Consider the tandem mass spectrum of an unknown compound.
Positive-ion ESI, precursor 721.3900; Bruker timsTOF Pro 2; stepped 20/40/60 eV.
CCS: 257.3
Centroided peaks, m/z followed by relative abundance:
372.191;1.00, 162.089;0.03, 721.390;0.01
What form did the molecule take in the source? [2M+Na]+. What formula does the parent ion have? C36H54N6NaO8+. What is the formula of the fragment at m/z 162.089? C8H13NNaO+. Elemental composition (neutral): C18H27N3O4. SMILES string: O=C(O)CCC1CCCCN1C(=O)CCc1nc(C2CCCC2)no1.
